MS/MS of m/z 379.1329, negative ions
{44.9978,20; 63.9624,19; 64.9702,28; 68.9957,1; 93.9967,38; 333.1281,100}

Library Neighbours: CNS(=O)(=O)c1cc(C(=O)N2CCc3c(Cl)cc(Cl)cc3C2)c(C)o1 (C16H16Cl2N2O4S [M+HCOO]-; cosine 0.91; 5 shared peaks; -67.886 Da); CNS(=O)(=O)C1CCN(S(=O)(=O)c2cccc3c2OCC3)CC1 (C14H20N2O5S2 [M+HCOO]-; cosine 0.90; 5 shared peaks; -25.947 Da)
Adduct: [M+HCOO]-
Neutral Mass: 334.1351
Formula: C17H22N2O3S
Precursor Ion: C18H23N2O5S-
Fragments: 333.1281 C17H21N2O3S-, 93.9967 CH4NO2S-, 64.9702 HO2S-, 63.9624 O2S-
Smiles: CNS(=O)(=O)C1CCN(C(=O)c2ccc3c(c2)CCC=C3)CC1
Instrument: Orbitrap ID-X
Collision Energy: merged NCE 15/20/60
